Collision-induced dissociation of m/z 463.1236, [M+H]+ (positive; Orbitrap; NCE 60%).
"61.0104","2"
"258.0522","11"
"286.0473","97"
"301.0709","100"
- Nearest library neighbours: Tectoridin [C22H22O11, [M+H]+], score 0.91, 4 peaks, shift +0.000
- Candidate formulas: C22H22O11 (+0.2 ppm), C20H28Cl2F4OS (-2.3 ppm), C14H20FN8O7P (-2.9 ppm), C12H23ClF4N4O8 (+4.9 ppm); 187 CHNOPSFCl formulas within 5 ppm
- Suggest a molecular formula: C22H22O11
- Which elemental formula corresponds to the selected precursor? C22H23O11+
- Determine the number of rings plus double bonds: 12
- What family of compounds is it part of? Flavonoids
- Biosynthetic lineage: Shikimates and Phenylpropanoids / Flavonoids / Flavones
- Structure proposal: COc1ccc(-c2cc(=O)c3c(O)cc(OC4OC(CO)C(O)C(O)C4O)cc3o2)cc1O
- What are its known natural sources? Ferulopsis hystrix, Galium verum, Galium mollugo, Galium album
